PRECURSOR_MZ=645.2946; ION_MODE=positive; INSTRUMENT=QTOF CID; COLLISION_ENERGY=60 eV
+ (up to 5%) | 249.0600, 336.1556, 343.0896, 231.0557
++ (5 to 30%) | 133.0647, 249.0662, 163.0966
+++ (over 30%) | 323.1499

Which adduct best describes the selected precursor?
[2M+H]+
What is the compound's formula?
C18H18N4O2
Identify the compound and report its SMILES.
Cc1nn(C)c2ncc(NC(=O)C3CCc4cccc(O)c43)cc12
